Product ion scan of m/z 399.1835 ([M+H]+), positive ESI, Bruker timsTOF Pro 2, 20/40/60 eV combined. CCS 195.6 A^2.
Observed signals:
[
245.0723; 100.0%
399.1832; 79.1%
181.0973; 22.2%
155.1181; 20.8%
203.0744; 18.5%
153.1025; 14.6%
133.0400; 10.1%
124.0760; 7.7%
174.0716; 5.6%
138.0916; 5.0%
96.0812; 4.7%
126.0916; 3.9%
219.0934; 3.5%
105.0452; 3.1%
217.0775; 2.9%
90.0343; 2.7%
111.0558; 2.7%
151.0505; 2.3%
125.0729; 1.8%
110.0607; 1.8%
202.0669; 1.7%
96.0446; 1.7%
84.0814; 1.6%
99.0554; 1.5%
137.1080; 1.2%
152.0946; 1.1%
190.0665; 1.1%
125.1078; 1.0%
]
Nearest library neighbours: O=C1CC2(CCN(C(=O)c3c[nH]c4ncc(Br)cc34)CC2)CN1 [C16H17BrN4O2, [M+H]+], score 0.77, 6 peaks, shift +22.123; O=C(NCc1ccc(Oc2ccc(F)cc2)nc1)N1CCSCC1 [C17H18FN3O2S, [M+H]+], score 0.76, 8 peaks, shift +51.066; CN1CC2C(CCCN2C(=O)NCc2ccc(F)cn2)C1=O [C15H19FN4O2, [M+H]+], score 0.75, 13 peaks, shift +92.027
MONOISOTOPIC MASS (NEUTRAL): 398.1754
Possible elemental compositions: C15H29Cl2FN6O (-0.4 ppm), C21H23FN4O3 (+2.0 ppm), C17H27F4N2O2P (+4.0 ppm); 106 CHNOPSFCl formulas within 10 ppm
So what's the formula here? C21H23FN4O3
Exercise: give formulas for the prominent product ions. 245.0723 C13H10FN2O2+, 181.0973 C9H13N2O2+, 155.1181 C8H15N2O+, 153.1025 C8H13N2O+, 133.0400 C7H5N2O+
What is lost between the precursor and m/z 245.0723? C8H14N2O
Identify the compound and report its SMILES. CN1CC2C(CCCN2C(=O)NCc2ccnc(Oc3ccc(F)cc3)c2)C1=O
